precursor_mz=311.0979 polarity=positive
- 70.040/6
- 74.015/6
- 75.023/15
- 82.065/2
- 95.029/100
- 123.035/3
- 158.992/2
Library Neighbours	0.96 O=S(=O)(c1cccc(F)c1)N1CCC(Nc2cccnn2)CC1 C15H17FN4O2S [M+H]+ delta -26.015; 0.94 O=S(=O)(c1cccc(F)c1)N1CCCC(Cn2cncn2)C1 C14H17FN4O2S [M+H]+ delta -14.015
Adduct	[M+H]+
Candidate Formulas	C10H16F2N4O3S (-1.6 ppm), C13H15FN4O2S (+2.1 ppm), C8H10F4N8O (-2.4 ppm), C17H20Cl2O (+4.8 ppm), C14H16FN2O3P (+7.6 ppm); 59 CHNOPSFCl formulas within 10 ppm
Formula	C13H15FN4O2S
Fragments	95.029 C6H4F+, 75.023 C6H3+, 70.040 C2H4N3+
Groups	sulfonamide; benzene ring; piperidine; aryl fluoride
Smiles	O=S(=O)(c1ccc(F)cc1)N1CCC(n2cncn2)CC1
Instrument	Bruker timsTOF Pro 2
Collision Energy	60 eV
Ccs	165.3
